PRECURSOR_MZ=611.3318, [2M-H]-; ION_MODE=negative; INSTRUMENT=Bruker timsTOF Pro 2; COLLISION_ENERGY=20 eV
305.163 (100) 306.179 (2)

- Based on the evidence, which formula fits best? C15H22N4O3
- Determine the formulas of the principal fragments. 305.163 C15H21N4O3-
